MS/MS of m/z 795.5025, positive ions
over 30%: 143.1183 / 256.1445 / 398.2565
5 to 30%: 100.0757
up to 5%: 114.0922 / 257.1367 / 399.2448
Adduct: [2M+H]+
Neutral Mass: 397.2478
Formula: C22H31N5O2
Fragments: 398.2565 C22H32N5O2+; 256.1445 C15H18N3O+; 143.1183 C7H15N2O+; 114.0922 C6H12NO+; 100.0757 C5H10NO+
Smiles: O=C(NC(c1nc2ccccc2[nH]1)C1CCCCC1)N1CC(N2CCC(O)C2)C1
Instrument: Bruker timsTOF Pro 2
Collision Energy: 40 eV
Ccs: 274.6
